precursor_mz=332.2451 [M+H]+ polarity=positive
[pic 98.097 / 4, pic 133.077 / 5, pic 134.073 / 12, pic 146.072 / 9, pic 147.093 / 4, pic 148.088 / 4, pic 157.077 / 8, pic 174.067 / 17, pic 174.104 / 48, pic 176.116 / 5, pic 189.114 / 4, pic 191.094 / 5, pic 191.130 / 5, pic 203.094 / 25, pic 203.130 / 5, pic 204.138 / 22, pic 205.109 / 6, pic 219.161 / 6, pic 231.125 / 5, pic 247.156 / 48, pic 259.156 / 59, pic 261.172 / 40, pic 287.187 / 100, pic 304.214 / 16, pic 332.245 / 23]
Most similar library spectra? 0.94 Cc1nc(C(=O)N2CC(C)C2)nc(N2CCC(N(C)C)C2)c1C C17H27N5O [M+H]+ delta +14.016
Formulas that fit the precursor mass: C18H29N5O (+1.9 ppm), C16H34N3O2P (-3.1 ppm), C13H29F4N5 (+5.8 ppm); 9 CHNOPSFCl formulas within 10 ppm
Which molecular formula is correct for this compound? C18H29N5O
What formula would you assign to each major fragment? 304.214 C16H26N5O+; 287.187 C16H23N4O+; 261.172 C14H21N4O+; 259.156 C14H19N4O+; 247.156 C13H19N4O+; 203.094 C10H11N4O+; 174.104 C10H12N3+; 174.067 C9H8N3O+
Can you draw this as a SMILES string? CCC1CN(C(=O)c2nc(C)c(C)c(N3CCC(N(C)C)C3)n2)C1
Instrument: Bruker timsTOF Pro 2
Collision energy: 40 eV
CCS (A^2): 183.8
